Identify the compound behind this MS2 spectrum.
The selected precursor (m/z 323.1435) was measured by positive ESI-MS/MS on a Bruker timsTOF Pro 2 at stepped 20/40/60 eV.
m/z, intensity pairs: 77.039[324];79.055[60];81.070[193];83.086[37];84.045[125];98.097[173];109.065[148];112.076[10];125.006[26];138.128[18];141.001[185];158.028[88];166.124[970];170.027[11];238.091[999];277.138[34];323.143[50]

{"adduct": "[M+H]+", "formula": "C16H22N2O3S", "smiles": "C=CCNC(=O)C1(NS(=O)(=O)c2ccccc2)CCCCC1", "name": "1-benzenesulfonamido-N-(prop-2-en-1-yl)cyclohexane-1-carboxamide"}
